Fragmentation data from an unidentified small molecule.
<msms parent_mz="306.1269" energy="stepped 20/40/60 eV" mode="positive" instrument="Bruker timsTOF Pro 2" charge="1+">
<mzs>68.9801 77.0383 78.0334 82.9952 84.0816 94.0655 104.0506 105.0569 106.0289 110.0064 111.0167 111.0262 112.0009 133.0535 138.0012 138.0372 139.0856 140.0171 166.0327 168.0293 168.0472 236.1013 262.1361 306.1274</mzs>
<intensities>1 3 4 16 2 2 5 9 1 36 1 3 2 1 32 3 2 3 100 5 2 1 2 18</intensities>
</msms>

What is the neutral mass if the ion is [M+H-NH3]+? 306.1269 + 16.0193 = 322.1462 Da.
Taking C15H22N4O2S from the 38 candidates at 10 ppm (-0.5 ppm error, RDBE 7).
Subformula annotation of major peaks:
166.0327 C8H8NOS+, loss of C7H12N2O
138.0012 C6H4NOS+, loss of C9H16N2O
110.0064 C5H4NS+, loss of C10H16N2O2
105.0569 C7H7N+, loss of C8H13N2O2S
104.0506 C7H6N+, loss of C8H14N2O2S
78.0334 C5H4N+, loss of C10H16N2O2S
77.0383 C6H5+, loss of C9H15N3O2S
These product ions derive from CCSc1ccc(C(=O)N2CCCCC2CNC(N)=O)cn1, molecular formula C15H22N4O2S.
